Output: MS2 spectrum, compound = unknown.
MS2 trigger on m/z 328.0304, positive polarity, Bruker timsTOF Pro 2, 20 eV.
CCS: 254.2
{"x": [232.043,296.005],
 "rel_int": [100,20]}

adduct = [M+H]+
precursor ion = C13H14NO5S2+
neutral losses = CH4O (methanol) to 296.005
formula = C13H13NO5S2
rdbe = 8
groups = ester; methoxy; sulfonamide; benzene ring; thiophene
smiles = COC(=O)c1ccc(S(=O)(=O)Nc2ccsc2)cc1OC
